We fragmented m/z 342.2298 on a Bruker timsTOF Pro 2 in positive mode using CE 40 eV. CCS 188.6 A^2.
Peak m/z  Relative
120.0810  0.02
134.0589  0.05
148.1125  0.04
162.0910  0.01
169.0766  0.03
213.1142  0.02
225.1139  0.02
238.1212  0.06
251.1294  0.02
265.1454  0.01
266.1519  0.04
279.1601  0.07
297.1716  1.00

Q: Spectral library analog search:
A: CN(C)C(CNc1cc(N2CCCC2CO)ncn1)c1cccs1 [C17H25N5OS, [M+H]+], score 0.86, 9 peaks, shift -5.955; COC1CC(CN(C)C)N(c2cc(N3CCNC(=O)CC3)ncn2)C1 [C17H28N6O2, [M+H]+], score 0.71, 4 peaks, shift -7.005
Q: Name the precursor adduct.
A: [M+H]+
Q: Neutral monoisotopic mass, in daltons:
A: 341.2216
Q: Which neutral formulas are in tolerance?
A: C18H32ClN3O (-2.5 ppm), C19H27N5O (+2.8 ppm), C15H32FNO6 (+3.4 ppm), C16H33F2NO2S (+7.4 ppm); 17 CHNOPSFCl formulas within 10 ppm
Q: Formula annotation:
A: C19H27N5O
Q: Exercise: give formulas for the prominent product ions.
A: 297.1716 C17H21N4O+; 279.1601 C17H19N4+; 148.1125 C10H14N+
Q: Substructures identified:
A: alcohol; tertiary amine; benzene ring; pyrrolidine; pyrimidine
Q: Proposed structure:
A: CN(C)C(CNc1cc(N2CCCC2CO)ncn1)c1ccccc1
